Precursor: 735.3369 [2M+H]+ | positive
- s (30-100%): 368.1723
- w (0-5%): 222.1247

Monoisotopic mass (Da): 367.1644. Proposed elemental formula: C19H21N5O3. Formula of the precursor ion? C38H43N10O6+. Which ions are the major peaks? 368.1723 C19H22N5O3+. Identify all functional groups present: amide; benzene ring; morpholine; pyrazole. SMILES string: CC(C)c1cc(C(=O)N2CCOCC2c2noc(-c3ccccc3)n2)n[nH]1. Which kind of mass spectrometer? Bruker timsTOF Pro 2. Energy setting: 20 eV. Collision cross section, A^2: 274.9.
